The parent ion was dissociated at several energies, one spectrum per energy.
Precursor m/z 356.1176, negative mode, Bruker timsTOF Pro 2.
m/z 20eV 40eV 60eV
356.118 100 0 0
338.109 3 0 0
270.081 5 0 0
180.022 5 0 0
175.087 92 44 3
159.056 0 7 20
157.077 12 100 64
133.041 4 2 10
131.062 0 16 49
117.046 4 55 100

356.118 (C19H19ClN3O2-) rules the low-energy spectrum, and 117.046 (C7H5N2-) rules the high-energy one.
ADDUCT	[M-H]-
FORMULA	C19H20ClN3O2
SMILES	Cc1cc(Cl)ccc1NCC(=O)N1c2ccccc2NC(=O)C1(C)C
NAME	4-{2-[(4-chloro-2-methylphenyl)amino]acetyl}-3,3-dimethyl-1,2,3,4-tetrahydroquinoxalin-2-one
